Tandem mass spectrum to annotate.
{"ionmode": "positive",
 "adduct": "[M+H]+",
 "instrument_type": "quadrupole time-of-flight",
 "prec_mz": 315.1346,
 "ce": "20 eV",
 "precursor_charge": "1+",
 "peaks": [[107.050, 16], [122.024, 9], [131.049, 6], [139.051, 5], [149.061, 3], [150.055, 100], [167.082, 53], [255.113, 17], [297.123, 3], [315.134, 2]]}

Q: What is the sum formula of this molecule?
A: C17H18N2O4
Q: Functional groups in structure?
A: carboxylic acid; amide; benzene ring; pyridine
Q: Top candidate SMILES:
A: CCOc1ncccc1C(=O)NC(CC(=O)O)c1ccccc1
Q: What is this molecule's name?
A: 3-[(2-ethoxypyridin-3-yl)formamido]-3-phenylpropanoic acid
